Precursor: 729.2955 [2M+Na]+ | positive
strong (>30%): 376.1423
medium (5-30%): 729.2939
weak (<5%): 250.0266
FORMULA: C15H23N5O3S
INSTRUMENT: Bruker timsTOF Pro 2
COLLISION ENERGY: 20 eV
CCS: 269.6
